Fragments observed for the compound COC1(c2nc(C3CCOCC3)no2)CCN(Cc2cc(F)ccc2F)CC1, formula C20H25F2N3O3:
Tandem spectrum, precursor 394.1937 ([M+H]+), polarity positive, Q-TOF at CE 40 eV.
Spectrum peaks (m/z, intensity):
83.0496=5 C5H7O+, 98.0607=17, 110.0605=4 C6H8NO+, 123.0560=24, 127.0361=100 C7H5F2+, 134.0970=2, 156.0628=48 C8H8F2N+, 162.0924=7, 182.0786=3 C10H10F2N+, 190.0875=11, 208.0943=13 C12H12F2N+, 224.0889=2 C12H12F2NO+, 240.1206=39 C13H16F2NO+, 278.1108=4 C14H14F2N3O+, 362.1689=16 C19H22F2N3O2+
CCS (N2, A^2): 198.4
